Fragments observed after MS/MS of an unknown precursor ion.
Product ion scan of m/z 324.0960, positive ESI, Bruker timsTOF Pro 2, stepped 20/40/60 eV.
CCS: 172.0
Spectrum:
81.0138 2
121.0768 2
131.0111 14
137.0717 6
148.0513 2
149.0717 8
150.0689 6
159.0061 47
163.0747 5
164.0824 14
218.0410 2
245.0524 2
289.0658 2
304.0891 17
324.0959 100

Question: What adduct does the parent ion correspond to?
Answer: [M+H]+
Question: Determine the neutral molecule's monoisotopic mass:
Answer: 323.0882
Question: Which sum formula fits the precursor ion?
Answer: C15H13F3N3O2+
Question: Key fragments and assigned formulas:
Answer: 304.0891 C15H12F2N3O2+, 164.0824 C8H10N3O+, 159.0061 C7H2F3O+, 131.0111 C6H2F3+
Question: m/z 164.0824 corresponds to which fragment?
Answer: C8H10N3O+
Question: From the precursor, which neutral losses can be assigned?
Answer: FH (hydrogen fluoride) to 304.0891
Question: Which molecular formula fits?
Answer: C15H12F3N3O2
Question: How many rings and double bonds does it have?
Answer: 10
Question: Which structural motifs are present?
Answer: amide, benzene ring, aryl fluoride
Question: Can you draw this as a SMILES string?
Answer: c1(F)ccc(F)c(F)c1C(=O)N1CCc2nn(C)c(=O)cc2C1
